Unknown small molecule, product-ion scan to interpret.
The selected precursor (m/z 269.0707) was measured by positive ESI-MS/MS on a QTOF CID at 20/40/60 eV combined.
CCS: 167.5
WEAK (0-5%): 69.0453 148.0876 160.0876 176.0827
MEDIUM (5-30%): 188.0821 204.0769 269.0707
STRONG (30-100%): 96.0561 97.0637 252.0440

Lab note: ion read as [M+H]+, so M = 269.0707 - 1.0073 = 268.0634 Da.
Only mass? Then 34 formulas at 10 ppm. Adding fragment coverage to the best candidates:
C8H6F2N8O +0.6 ppm, 89%
C10H12N4O3S +1.5 ppm, 97%
C8H14F2N4S2 +2.3 ppm, 89%
C10H9FN4O4 +9.9 ppm, 77%
Annotation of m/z 188.0821 as C10H10N3O+ requires C10H12N4O3S; C8H6F2N8O cannot supply it.
Selected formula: C10H12N4O3S (error +1.5 ppm, RDBE 7).
Subformula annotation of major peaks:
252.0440 C10H10N3O3S+, loss of ammonia (H3N)
188.0821 C10H10N3O+, loss of H3NO2S
96.0561 C4H6N3+, loss of C6H7NO3S
Interpreted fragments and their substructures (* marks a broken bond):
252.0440 *S(=O)(=O)c1ccc(OCc2ncnn2C)cc1
188.0821 *c1ccc(OCc2ncnn2C)cc1
96.0561 *Cc1ncnn1C
Our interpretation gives 4-[(1-methyl-1H-1,2,4-triazol-5-yl)methoxy]benzene-1-sulfonamide (C10H12N4O3S): Cn1ncnc1COc1ccc(S(N)(=O)=O)cc1
